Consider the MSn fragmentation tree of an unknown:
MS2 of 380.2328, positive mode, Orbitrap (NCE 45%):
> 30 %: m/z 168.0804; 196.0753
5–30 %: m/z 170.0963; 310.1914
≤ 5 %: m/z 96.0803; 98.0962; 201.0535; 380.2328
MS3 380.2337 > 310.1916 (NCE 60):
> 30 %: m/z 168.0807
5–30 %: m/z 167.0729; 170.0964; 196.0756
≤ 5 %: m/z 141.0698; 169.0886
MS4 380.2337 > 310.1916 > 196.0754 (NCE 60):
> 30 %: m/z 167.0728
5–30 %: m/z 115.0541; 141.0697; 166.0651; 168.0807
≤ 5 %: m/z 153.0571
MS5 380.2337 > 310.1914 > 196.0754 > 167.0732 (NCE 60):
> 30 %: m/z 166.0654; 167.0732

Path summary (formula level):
C23H30N3O2+ -(C4H6O)-> C19H24N3O+ -(C6H14N2)-> C13H10NO+ -(CHO)-> C12H9N+
1. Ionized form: [M+H]+
2. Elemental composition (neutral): C23H29N3O2
3. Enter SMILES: CC(C)C(=O)NCC1CCCN(C(=O)c2c3c(nc4ccccc24)CCC3)C1
